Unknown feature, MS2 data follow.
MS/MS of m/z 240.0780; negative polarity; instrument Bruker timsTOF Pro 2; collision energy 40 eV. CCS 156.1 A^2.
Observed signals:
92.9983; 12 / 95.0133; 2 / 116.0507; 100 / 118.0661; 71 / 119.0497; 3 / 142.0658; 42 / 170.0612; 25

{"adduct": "[M-H]-", "neutral_mass": "241.0851", "fragments": "118.0661 C8H8N-; 116.0507 C8H6N-", "formula": "C13H11N3O2", "rdbe": "10", "groups": "amide, benzene ring", "smiles": "C1Cc2ccccc2N1C(=O)c1ccc(=O)[nH]n1"}
